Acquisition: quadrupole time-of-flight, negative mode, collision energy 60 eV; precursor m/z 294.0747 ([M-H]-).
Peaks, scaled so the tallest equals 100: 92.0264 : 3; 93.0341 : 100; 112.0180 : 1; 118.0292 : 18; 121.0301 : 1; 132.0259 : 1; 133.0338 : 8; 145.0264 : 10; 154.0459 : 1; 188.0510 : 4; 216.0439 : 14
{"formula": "C15H12F3NO2", "smiles": "O=C(NCc1ccc(C(F)(F)F)cc1)c1ccccc1O", "name": "2-hydroxy-N-{[4-(trifluoromethyl)phenyl]methyl}benzamide"}
